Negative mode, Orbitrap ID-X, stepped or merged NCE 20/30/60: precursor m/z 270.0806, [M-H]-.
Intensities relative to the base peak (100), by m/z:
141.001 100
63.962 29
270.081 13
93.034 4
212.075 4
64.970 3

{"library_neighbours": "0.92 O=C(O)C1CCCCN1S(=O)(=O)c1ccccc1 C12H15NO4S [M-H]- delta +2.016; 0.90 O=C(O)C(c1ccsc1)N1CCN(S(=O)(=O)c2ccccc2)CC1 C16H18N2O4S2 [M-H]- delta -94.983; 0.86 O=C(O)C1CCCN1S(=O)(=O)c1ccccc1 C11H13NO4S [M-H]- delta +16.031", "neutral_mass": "271.0878", "candidate_formulas": "C12H17NO4S (+0.2 ppm), C10H11F2N5O2 (-0.8 ppm), C13H13N5S (-4.8 ppm); 12 CHNOPSFCl formulas within 5 ppm", "formula": "C12H17NO4S", "fragments": "141.001 C6H5O2S-; 93.034 C6H5O-; 63.962 O2S-", "rdbe": "5", "groups": "carboxylic acid; sulfonamide; benzene ring", "smiles": "CC(C)CN(CC(=O)O)S(=O)(=O)c1ccccc1"}
